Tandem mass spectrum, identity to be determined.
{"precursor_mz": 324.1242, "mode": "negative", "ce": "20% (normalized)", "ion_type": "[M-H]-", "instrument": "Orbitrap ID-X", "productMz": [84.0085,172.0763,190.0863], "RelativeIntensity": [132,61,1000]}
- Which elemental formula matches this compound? C19H19NO4
- Enter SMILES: Cc1cccc(CC(=O)NCC(O)c2ccc(-c3ccco3)o2)c1
